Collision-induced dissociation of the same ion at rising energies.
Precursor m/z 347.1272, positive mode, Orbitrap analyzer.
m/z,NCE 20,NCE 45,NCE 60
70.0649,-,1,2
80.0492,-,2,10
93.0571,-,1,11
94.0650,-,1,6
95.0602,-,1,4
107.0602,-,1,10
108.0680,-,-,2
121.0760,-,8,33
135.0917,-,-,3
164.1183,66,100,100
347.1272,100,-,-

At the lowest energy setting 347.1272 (C17H20ClN4O2+) is the base peak; at the highest, 164.1183 (C9H14N3+) is.
{"adduct": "[M+H]+", "formula": "C17H19ClN4O2", "smiles": "c1cnccc1N1CCN(C(=O)Nc2ccc(Cl)c(OC)c2)CC1"}
